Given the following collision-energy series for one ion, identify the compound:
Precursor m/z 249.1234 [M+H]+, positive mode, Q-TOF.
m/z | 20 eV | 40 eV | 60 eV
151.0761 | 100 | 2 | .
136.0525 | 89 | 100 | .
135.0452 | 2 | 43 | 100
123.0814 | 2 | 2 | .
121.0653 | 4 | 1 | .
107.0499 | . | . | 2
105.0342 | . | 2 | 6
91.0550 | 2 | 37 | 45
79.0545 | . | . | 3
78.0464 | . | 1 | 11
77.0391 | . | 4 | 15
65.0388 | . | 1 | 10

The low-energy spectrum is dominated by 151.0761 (C9H11O2+), the high-energy spectrum by 135.0452 (C8H7O2+).
List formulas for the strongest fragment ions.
151.0761 C9H11O2+, 136.0525 C8H8O2+, 135.0452 C8H7O2+, 91.0550 C7H7+, 78.0464 C6H6+, 77.0391 C6H5+
Molecular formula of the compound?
C13H16N2O3
Structure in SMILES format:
COc1cccc(CNc2cc(C)on2)c1OC
